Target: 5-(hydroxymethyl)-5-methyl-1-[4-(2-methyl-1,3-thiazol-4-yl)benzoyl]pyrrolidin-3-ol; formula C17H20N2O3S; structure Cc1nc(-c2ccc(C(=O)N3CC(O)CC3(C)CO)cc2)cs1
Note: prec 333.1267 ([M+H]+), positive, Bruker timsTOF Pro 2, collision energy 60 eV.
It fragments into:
174.038 = 100 C10H8NS+ / 133.011 = 25 / 89.039 = 23 C7H5+ / 202.034 = 13 C11H8NOS+ / 173.030 = 9 C10H7NS+ / 159.014 = 8 C9H5NS+ / 130.066 = 4 C9H8N+ / 147.027 = 3
